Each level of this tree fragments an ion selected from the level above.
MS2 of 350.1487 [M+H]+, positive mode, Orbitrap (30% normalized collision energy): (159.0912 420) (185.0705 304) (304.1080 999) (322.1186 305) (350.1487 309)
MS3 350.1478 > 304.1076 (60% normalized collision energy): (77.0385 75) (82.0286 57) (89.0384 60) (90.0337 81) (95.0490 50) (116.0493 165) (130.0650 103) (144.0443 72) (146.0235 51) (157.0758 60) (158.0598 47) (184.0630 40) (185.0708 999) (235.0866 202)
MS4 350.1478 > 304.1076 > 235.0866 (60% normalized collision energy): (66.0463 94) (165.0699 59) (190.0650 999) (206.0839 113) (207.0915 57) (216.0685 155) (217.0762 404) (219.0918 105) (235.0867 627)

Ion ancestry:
C20H20N3O3+ -(C2H6O)-> C18H14N3O2+
FORMULA: C20H19N3O3
SMILES: CCOC(=O)c1cccc(NC(=O)c2cc(C)nn2-c2ccccc2)c1
NAME: ETHYL 3-(3-METHYL-1-PHENYL-1H-PYRAZOLE-5-AMIDO)BENZOATE
